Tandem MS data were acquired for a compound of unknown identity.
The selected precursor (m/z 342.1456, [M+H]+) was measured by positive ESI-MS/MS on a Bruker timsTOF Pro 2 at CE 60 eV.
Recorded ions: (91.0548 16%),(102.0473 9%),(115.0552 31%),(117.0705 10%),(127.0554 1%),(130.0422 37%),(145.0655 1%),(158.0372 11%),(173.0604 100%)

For [M+H]+ the neutral molecule weighs 342.1456 - 1.0073 = 341.1383.
Accurate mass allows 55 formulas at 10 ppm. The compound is C18H19N3O4 (+2.2 ppm, 11 rings plus double bonds).
Fragment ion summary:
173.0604 C11H9O2+, loss of C7H11N3O2
158.0372 C8H4N3O+, loss of C10H16O3
130.0422 C7H4N3+, loss of C11H16O4
115.0552 C9H7+, loss of C9H13N3O4
91.0548 C7H7+, loss of C11H13N3O4; benzyl/tropylium
Possible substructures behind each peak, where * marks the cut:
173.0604 *C(=O)c1coc2ccc(CC)cc12
Note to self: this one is CCc1ccc2occ(C(=O)N3CCOCC3c3noc(C)n3)c2c1, C18H19N3O4.
